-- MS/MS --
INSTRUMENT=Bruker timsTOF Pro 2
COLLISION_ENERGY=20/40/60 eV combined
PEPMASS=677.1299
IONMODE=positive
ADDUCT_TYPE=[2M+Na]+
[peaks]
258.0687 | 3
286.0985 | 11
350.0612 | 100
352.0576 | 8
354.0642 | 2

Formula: C13H17N3O3S2
Fragments: 286.0985 C13H17N3NaOS+
Rdbe: 7
Name: 2-{2-methyl-1-[3-(thiophen-2-yl)-1,2,4-oxadiazol-5-yl]propyl}-1lambda6,2-thiazolidine-1,1-dione
Smiles: n1c(-c2cccs2)noc1C(C(C)C)N1CCCS1(=O)=O
